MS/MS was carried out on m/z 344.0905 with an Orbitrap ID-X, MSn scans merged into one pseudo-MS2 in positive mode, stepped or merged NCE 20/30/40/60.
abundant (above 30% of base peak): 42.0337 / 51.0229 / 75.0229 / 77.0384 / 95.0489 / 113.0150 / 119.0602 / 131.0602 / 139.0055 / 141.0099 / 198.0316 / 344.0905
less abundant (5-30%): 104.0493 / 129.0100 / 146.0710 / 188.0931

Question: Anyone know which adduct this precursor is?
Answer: [M+H]+
Question: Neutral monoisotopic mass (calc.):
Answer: 343.0836
Question: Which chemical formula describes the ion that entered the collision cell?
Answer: C16H15ClN5O2+
Question: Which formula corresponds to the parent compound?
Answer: C16H14ClN5O2
Question: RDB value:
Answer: 12
Question: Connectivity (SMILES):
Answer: O=C(COc1ccc(Cl)cc1)NCc1nnnn1-c1ccccc1
